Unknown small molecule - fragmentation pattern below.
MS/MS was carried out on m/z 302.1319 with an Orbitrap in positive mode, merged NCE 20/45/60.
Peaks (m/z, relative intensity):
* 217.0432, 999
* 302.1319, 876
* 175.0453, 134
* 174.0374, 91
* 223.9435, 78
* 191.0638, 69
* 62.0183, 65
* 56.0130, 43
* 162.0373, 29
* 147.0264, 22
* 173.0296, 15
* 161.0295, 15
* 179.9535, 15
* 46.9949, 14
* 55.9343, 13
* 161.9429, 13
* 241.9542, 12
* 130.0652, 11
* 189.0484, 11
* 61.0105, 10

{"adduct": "[M+H]+", "formula": "C16H19N3OS", "smiles": "C1CCC(NC(=O)NCc2cncc(-c3cccs3)c2)C1"}
